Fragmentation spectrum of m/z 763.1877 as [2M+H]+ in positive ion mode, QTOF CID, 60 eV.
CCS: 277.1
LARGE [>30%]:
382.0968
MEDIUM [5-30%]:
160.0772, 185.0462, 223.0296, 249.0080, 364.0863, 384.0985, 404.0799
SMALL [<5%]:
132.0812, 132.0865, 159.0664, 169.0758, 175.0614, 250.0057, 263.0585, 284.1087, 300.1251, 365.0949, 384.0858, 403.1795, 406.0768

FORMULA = C18H15N5O3S
GROUPS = amide, sulfonamide, benzene ring
SMILES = CC1Cc2ccccc2N1C(=O)c1nc2n(n1)-c1ccccc1S(=O)(=O)N2
